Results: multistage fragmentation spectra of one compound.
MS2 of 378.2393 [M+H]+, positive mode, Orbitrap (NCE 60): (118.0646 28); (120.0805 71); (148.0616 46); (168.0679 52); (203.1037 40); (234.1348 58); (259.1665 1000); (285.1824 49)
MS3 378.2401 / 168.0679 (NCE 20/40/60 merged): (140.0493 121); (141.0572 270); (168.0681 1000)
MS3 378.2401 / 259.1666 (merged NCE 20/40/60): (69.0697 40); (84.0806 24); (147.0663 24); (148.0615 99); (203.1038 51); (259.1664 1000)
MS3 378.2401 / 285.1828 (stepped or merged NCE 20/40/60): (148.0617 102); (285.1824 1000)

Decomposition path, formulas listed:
C21H28N7+, minus C8H9N gives C13H19N6+
C21H28N7+, minus C6H7N gives C15H21N6+
Question: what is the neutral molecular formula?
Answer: C21H27N7
Question: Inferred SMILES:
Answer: Cn1ncc2c(N3CCCCC3)nc(N3CCN(c4ccccc4)CC3)nc21
Question: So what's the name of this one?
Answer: 1-methyl-6-(4-phenylpiperazin-1-yl)-4-(piperidin-1-yl)-1H-pyrazolo[3,4-d]pyrimidine
